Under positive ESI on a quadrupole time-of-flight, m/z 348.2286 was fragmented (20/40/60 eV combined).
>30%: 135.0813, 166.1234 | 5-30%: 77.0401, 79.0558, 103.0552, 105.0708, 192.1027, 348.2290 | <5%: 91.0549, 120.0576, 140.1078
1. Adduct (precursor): [M+H]+
2. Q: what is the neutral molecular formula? C19H29N3O3
3. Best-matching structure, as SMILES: CNC(=O)C1CCC(NC(=O)N(C)CCc2ccccc2OC)CC1
